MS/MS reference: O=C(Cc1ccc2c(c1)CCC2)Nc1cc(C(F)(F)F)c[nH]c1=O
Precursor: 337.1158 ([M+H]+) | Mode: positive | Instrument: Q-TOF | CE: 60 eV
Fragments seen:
> 91.0543[49]
> 115.0546[14]
> 116.0624[30]
> 129.0700[15]
> 131.0860[81]
> 141.0264[100]
> 161.0320[17]
> 179.0435[32]
CCS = 174.8
